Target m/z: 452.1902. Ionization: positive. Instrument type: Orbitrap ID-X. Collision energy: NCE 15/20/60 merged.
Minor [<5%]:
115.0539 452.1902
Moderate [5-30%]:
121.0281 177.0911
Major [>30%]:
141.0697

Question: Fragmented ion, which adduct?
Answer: [M+H]+
Question: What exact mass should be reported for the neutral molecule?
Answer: 451.1817
Question: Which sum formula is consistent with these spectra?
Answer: C26H29NO4S
Question: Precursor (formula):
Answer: C26H30NO4S+
Question: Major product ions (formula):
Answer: 177.0911 C11H13O2+; 141.0697 C11H9+; 121.0281 C7H5O2+
Question: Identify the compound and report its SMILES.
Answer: CC(C)COc1ccc(C(=O)N(Cc2cccc3ccccc23)C2CCS(=O)(=O)C2)cc1
